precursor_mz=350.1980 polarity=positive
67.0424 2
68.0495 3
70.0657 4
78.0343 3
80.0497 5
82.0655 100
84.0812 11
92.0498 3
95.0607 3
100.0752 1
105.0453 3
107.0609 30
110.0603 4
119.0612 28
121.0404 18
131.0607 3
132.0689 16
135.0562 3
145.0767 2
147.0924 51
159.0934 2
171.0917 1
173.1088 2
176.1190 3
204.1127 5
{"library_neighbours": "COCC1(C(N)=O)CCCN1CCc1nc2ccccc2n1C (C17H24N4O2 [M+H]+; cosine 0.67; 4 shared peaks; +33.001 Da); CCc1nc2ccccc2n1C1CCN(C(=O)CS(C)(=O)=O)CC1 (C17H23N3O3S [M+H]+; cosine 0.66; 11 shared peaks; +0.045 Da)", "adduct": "[M+H]+", "neutral_mass": "349.1903", "candidate_formulas": "C20H23N5O (+1.3 ppm), C12H27N7O3S (+3.2 ppm), C19H27NO5 (+5.2 ppm), C17H29F2NO2S (+5.8 ppm), C17H33ClNO2P (-8.6 ppm); 30 CHNOPSFCl formulas within 10 ppm", "formula": "C20H23N5O", "diagnostic_ions": "70.0657 = pyrrolinium (proline/pyrrolidine immonium)", "smiles": "CCn1c(C2CCCN2CC(=O)Nc2cccnc2)nc2ccccc21", "instrument": "Bruker timsTOF Pro 2", "collision_energy": "60 eV", "ccs": "188.0"}
